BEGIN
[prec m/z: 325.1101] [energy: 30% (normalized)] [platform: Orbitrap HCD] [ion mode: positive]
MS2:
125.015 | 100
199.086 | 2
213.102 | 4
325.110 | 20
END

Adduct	[M+H]+
Formula	C19H17ClN2O
Precursor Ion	C19H18ClN2O+
Fragments	213.102 C13H13N2O+, 125.015 C7H6Cl+
Diagnostic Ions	125.015 = chlorobenzyl
Smiles	Cc1ccc(-c2ccc(=O)n(Cc3ccccc3Cl)n2)c(C)c1
